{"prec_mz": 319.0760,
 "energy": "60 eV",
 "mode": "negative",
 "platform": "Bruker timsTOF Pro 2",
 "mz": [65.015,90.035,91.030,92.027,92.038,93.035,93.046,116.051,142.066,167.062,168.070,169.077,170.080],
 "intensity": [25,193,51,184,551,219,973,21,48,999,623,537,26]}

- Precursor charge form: [M-H]-
- Assigned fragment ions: 93.046 C5H5N2-; 93.035 C6H5O-; 92.038 C5H4N2-
- What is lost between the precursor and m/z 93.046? C10H10O4S
- From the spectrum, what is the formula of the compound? C15H16N2O4S
- SMILES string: CCCOC(=O)c1ccc(S(=O)(=O)Nc2ccncc2)cc1
